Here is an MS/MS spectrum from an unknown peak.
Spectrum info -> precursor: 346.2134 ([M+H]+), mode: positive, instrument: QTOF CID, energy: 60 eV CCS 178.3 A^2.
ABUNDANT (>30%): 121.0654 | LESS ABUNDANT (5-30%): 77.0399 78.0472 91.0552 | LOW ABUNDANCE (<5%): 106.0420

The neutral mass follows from [M+H]+ as 346.2134 - 1.0073 = 345.2061 Da.
Q: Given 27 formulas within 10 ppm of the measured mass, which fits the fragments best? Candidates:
C12H27N9OS +0.6 ppm, 100%
C16H28FN3O4 -0.8 ppm, 100%
C19H27N3O3 +2.6 ppm, 100%
C24H27NO -9.1 ppm, 100%
While C19H27N3O3 and C24H27NO explain an equal share of the peaks, the assignment goes to C19H27N3O3 (+2.6 ppm, RDBE 8).
Main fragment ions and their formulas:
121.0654 C8H9O+, loss of C11H19N3O2; methoxybenzyl
91.0552 C7H7+, loss of C12H21N3O3; benzyl/tropylium
78.0472 C6H6+, loss of C13H22N3O3
77.0399 C6H5+, loss of C13H23N3O3; phenyl
Cleavage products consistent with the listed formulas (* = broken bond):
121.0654 *Cc1ccc(OC)cc1
91.0552 *Cc1ccc(*)cc1
78.0472 *c1ccc(*)cc1
77.0399 *c1ccc(*)cc1
The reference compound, COc1ccc(COCC(O)CN2CCC(c3cn[nH]c3)CC2)cc1, has the formula C19H27N3O3.
Any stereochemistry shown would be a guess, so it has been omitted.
